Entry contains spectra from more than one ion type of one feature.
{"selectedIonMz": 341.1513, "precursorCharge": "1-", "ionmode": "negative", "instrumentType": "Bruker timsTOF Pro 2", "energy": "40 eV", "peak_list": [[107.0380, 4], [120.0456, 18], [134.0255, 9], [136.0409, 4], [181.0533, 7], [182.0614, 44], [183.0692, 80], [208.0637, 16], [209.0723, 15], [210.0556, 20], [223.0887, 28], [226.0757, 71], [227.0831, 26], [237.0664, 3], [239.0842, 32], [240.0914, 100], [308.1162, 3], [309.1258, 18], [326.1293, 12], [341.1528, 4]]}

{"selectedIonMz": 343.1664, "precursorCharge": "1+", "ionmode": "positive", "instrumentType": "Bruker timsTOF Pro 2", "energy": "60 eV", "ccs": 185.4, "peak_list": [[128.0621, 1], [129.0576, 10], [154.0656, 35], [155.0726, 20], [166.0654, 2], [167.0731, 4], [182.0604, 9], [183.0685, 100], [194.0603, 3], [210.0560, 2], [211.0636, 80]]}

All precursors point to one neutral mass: 342.1586 from 341.1513 as [M-H]-, 342.1591 from 343.1664 as [M+H]+.
- Give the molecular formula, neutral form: C19H22N2O4
- Major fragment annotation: from the [M+H]+ precursor, 211.0636 C13H9NO2+; 183.0685 C12H9NO+; 155.0726 C11H9N+; 154.0656 C11H8N+; 129.0576 C9H7N+
- Give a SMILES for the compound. c1cccc(Nc2ccccc2OC)c1C(=O)NCC1(O)CCOC1
